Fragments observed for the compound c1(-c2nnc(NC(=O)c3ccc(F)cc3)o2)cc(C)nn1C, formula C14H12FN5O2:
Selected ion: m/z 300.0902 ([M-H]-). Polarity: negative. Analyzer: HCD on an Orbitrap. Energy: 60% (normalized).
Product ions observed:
+++ (>30%): 163.031
++ (5-30%): 41.998,106.041,163.062
+ (<5%): 120.025
